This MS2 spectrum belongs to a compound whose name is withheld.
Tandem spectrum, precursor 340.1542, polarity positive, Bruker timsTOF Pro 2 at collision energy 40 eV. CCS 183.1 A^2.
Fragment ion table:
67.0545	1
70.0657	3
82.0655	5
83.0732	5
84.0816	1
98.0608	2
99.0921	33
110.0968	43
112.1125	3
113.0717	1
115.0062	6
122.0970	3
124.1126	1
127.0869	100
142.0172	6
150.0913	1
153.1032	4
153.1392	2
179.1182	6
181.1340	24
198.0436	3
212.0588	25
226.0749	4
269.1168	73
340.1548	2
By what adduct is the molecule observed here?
[M+H]+
Which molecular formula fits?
C15H22ClN5O2
Deduced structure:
CN1CCC(N2CCC(NC(=O)Cn3cc(Cl)cn3)CC2)C1=O
